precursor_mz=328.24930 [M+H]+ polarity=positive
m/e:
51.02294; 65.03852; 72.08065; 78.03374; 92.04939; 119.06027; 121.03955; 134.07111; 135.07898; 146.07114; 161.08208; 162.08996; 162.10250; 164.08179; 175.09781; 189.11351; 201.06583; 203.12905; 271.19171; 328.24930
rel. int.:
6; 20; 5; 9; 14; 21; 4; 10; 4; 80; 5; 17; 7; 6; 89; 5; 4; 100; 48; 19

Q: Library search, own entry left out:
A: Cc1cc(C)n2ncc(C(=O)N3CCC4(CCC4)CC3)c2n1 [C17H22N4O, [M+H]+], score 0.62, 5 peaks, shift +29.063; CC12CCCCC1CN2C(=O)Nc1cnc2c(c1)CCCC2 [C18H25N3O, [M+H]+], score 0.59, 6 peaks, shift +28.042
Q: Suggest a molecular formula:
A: C19H29N5
Q: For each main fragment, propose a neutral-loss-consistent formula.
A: 271.19171 C16H23N4+; 203.12905 C11H15N4+; 175.09781 C9H11N4+; 146.07114 C8H8N3+; 65.03852 C5H5+
Q: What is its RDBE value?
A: 8
Q: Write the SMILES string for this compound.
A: Cc1c(C)n(C2CCCC2)c2ncnc(N3CCCN(C)CC3)c12
Q: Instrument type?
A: Orbitrap ID-X, MSn scans merged into one pseudo-MS2
Q: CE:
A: merged NCE 20/40/45/60
